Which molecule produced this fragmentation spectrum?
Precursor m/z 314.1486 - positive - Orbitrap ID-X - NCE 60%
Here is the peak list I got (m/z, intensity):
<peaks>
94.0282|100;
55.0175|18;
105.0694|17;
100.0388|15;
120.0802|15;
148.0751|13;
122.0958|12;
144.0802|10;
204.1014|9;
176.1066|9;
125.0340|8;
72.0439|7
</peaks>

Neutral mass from [M+H]+: 314.1486 - 1.0073 = 313.1413 Da.
Formula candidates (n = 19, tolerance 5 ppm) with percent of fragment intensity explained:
C10H16FN9O2 +0.7 ppm, 100%
C11H20N7O2P -0.9 ppm, 100%
C12H20ClN7O -1.5 ppm, 90%
C17H19N3O3 -4.2 ppm, 100%
Tie-break: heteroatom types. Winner C17H19N3O3 (-4.2 ppm, RDBE 10); runner-up C10H16FN9O2 needs more element kinds.
Diagnostic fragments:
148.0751 C9H10NO+, loss of C8H10N2O2
122.0958 C8H12N+, loss of C9H8N2O3
120.0802 C8H10N+, loss of C9H10N2O3
105.0694 C8H9+, loss of C9H11N3O3
100.0388 C4H6NO2+, loss of C13H14N2O
94.0282 C5H4NO+, loss of C12H16N2O2
55.0175 C3H3O+, loss of C14H17N3O2
Output: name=N-(2,4-dimethylphenyl)-4-[2-(2-furylmethylene)hydrazino]-4-oxobutanamide; formula=C17H19N3O3; smiles=Cc1ccc(NC(=O)CCC(=O)NN=Cc2ccco2)c(C)c1
